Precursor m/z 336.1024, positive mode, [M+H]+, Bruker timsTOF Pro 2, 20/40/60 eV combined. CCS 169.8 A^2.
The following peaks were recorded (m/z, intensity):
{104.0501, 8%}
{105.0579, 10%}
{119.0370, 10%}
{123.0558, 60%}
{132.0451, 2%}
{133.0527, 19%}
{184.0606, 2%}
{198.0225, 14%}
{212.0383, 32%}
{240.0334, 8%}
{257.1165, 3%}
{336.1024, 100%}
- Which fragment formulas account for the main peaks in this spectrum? 212.0383 C9H10NO3S+, 133.0527 C8H7NO+, 123.0558 C6H7N2O+
- Which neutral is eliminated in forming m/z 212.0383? C6H8N2O
- Top-ranked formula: C15H17N3O4S
- What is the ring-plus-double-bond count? 9
- Structure, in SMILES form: Cc1cc(C(=O)N2CCOc3ccc(S(C)(=O)=O)cc32)n(C)n1
